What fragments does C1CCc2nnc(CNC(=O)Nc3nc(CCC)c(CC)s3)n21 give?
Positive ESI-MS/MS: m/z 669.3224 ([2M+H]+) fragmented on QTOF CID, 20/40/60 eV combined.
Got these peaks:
(335.165 100) / (139.098 100) / (171.095 44) / (165.077 36) / (197.075 22) / (122.072 6)
Ion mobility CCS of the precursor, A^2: 270.9
